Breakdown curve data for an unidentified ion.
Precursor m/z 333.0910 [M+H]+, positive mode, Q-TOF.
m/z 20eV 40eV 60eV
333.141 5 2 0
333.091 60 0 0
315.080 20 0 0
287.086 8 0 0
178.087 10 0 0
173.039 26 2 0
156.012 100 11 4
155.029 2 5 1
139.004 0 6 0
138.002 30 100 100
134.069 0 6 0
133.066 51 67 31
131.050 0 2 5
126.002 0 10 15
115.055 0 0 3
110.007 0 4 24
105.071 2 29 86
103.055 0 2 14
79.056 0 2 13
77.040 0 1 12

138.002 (C6H4NOS+) becomes the base peak at high energy, while 156.012 (C6H6NO2S+) holds that role at low energy.
- Formula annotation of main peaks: 315.080 C16H15N2O3S+; 156.012 C6H6NO2S+; 138.002 C6H4NOS+; 133.066 C9H9O+; 126.002 C5H4NOS+; 110.007 C5H4NS+; 105.071 C8H9+; 103.055 C8H7+
- Anyone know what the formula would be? C16H16N2O4S
- Structural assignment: O=C(O)c1csc(CCNC(=O)C2CCOc3ccccc32)n1
